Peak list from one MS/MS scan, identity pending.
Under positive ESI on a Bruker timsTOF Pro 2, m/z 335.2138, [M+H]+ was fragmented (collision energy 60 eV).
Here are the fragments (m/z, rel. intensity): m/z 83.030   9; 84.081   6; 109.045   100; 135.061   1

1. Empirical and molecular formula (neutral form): C19H27FN2O2
2. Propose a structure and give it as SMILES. CCOC1CCN(C(=O)NC(c2ccc(F)cc2)C2CCC2)CC1
